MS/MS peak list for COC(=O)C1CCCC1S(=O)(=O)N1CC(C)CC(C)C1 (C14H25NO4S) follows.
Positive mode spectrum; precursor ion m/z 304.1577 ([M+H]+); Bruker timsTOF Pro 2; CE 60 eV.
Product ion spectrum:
65.039	21	C5H5+
67.055	100	C5H7+
69.070	3	C5H9+
70.066	9	C4H8N+
77.039	3	C6H5+
84.081	3	C5H10N+
95.049	45	C6H7O+
97.101	2	C7H13+
98.097	51	C6H12N+
112.112	23	C7H14N+
114.128	11	C7H16N+
